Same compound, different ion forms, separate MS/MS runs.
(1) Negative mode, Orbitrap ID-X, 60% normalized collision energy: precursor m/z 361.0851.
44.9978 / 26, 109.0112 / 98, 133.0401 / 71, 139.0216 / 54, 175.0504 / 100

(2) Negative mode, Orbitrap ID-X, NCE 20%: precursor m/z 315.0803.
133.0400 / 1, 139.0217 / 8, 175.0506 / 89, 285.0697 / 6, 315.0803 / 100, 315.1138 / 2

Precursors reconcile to 316.0869 from 361.0851 as [M+HCOO]-; 316.0876 from 315.0803 as [M-H]-.
Q: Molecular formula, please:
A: C16H16N2O3S
Q: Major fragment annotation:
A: from the [M-H]- precursor, 285.0697 C15H13N2O2S-, 175.0506 C9H7N2O2-, 139.0217 C7H7OS-
Q: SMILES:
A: CC(=O)Nc1cccc(NC(=O)c2cc3c(s2)CCOC3)c1
Q: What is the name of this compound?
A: N-(3-acetamidophenyl)-4H,6H,7H-thieno[3,2-c]pyran-2-carboxamide
